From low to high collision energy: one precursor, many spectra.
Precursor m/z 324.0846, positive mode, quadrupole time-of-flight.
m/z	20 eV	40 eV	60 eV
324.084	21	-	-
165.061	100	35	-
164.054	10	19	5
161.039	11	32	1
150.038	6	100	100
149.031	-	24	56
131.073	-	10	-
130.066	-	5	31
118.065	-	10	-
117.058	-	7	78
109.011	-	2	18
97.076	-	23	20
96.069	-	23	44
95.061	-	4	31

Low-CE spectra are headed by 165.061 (C9H11NS+); high-CE spectra are headed by 150.038 (C8H8NS+).
Q: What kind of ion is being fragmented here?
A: [M+H]+
Q: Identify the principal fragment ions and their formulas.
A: 165.061 C9H11NS+; 164.054 C9H10NS+; 150.038 C8H8NS+; 149.031 C8H7NS+; 131.073 C9H9N+; 130.066 C9H8N+; 118.065 C8H8N+; 117.058 C8H7N+
Q: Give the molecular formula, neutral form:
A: C14H17N3O2S2
Q: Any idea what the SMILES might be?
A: Cc1n[nH]c(C)c1S(=O)(=O)N1c2ccccc2SCC1C
